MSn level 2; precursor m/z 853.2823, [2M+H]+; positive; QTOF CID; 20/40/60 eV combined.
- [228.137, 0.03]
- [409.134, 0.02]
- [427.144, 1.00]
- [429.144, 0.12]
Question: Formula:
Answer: C21H22N4O4S
Question: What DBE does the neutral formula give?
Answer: 13
Question: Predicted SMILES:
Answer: Cc1ccc(C(=O)O)cc1S(=O)(=O)Nc1cccc(-c2nnc3n2CCCCC3)c1
